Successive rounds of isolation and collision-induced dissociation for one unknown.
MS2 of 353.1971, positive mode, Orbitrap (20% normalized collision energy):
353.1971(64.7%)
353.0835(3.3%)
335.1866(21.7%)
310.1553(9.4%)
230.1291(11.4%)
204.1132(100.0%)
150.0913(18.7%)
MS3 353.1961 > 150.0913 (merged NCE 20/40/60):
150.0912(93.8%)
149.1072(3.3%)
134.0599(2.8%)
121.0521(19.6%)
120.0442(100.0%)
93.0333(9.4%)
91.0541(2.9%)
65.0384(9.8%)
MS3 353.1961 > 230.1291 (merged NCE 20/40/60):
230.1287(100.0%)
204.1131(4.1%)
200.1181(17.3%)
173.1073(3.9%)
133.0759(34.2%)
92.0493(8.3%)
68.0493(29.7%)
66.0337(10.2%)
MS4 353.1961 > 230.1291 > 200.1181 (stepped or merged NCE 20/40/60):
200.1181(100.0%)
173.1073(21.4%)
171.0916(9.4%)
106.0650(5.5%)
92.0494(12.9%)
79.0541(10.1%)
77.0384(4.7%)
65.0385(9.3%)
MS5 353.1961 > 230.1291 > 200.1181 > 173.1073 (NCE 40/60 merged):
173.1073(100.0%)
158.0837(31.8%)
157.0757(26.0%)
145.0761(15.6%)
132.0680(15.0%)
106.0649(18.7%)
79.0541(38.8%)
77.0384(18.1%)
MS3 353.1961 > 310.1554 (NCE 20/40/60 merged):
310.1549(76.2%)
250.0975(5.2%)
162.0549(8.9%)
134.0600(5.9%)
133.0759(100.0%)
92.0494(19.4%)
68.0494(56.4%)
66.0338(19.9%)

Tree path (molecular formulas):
C20H25N4O2+ -(C11H13N3O)-> C9H12NO+
C20H25N4O2+ -(C7H9NO)-> C13H16N3O+ -(CH2O)-> C12H14N3+ -(CHN)-> C11H13N2+
C20H25N4O2+ -(C2H5N)-> C18H20N3O2+
ADDUCT	[M+H]+
FORMULA	C20H24N4O2
SMILES	COc1ccccc1N1CCN(C(=O)c2cc(C)nc(C3CC3)n2)CC1
